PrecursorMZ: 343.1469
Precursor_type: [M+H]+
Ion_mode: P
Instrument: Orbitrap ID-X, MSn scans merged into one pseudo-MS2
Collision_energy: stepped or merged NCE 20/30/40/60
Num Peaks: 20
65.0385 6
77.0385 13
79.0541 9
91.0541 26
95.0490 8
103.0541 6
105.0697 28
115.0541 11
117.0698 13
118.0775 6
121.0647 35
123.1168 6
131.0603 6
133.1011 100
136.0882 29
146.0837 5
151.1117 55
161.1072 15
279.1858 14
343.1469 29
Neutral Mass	342.1402
Precursor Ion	C19H23N2O2S+
Fragments	133.1011 C10H13+; 118.0775 C9H10+; 117.0698 C9H9+; 115.0541 C9H7+; 77.0385 C6H5+
Formula	C19H22N2O2S
Smiles	Cc1cc2ncn(S(=O)(=O)c3c(C)c(C)cc(C)c3C)c2cc1C
